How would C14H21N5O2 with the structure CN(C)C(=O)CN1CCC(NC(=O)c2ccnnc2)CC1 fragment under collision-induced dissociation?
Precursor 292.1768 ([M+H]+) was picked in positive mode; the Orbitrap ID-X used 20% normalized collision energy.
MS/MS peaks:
219.1241 100
292.1769 59
167.1179 25
176.0820 7
